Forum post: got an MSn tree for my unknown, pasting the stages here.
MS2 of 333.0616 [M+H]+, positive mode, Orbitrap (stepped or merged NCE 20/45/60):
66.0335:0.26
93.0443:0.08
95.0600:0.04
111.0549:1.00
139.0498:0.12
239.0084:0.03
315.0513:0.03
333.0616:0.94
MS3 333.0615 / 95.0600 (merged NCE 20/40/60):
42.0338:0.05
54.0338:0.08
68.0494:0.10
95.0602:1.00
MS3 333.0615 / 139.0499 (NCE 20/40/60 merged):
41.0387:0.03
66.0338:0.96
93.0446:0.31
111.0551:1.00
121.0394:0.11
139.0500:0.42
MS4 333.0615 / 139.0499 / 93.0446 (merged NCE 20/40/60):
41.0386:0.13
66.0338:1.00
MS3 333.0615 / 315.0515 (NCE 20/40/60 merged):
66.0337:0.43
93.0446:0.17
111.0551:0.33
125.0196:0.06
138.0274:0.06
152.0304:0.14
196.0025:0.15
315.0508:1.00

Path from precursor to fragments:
C15H11F2N4OS+, minus C10H4F2N2OS gives C5H7N2+
C15H11F2N4OS+, minus H2O gives C15H9F2N4S+
1. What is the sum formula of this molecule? C15H10F2N4OS
2. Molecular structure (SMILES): Cc1cncc(C(=O)Nc2nc(-c3ccc(F)cc3F)cs2)n1
